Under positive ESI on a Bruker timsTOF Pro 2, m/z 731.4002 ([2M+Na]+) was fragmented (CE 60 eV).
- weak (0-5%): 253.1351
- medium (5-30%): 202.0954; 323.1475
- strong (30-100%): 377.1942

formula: C20H26N4O2
precursor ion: C40H52N8NaO4+
smiles: CCc1[nH]ccc1C(=O)N1CC2CCCC2(c2nc(CC3CC3)no2)C1
